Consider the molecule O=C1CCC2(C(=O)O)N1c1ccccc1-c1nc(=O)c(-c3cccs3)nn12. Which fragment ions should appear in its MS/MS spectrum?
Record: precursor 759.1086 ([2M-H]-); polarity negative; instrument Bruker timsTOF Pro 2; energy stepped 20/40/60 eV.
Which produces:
strong (>30%): 198.068 335.061 [C17H11N4O2S-] 379.051 [C18H11N4O4S-]
medium (5-30%): 279.056 [C11H11N4O3S-] 282.034 [C14H8N3O2S-]
weak (<5%): 279.060
CCS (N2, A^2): 262.4
